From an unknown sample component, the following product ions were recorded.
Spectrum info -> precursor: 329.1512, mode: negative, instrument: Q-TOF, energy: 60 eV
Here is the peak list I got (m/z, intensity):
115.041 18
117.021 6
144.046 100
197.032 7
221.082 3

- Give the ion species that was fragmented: [M-H]-
- Which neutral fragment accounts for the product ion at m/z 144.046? C9H15NO3
- What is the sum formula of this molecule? C18H22N2O4
- Molecular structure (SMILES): c1ccc(-c2cnco2)cc1C(=O)NCC(CC(=O)O)CC(C)C
